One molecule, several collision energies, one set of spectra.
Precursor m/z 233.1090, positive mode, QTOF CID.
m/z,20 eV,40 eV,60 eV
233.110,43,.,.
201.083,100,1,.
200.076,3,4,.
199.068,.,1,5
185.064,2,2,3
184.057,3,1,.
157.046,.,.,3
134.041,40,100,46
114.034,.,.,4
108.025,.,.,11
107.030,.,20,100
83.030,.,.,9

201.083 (C12H10FN2+) dominates at low energy and 107.030 (C7H4F+) at high energy.
adduct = [M+H-CH3OH]+
fragments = 201.083 C12H10FN2+; 134.041 C8H5FN+; 108.025 C6H3FN+; 107.030 C7H4F+
formula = C14H17FN2O2
smiles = C1(C(N)=O)CN(C(=O)c2ccc(F)c(C)c2)CC1C
